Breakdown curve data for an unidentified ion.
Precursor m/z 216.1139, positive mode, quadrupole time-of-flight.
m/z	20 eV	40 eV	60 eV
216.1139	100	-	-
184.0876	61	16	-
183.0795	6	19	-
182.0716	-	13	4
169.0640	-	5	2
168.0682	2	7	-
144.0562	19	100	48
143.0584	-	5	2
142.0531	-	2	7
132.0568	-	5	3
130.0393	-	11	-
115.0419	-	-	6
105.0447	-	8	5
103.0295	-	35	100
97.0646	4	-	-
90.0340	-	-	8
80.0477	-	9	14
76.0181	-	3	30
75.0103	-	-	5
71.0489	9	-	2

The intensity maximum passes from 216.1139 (C12H14N3O+) at low energy to 103.0295 (C6H3N2+) at high energy.
{"adduct": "[M+H-CH3OH]+", "fragments": "184.0876 C11H10N3+; 183.0795 C11H9N3+; 182.0716 C11H8N3+; 144.0562 C8H6N3+; 130.0393 C7H4N3+; 103.0295 C6H3N2+; 76.0181 C5H2N+", "formula": "C13H17N3O2", "smiles": "COCC1CC(OC)CN1c1ncccc1C#N"}
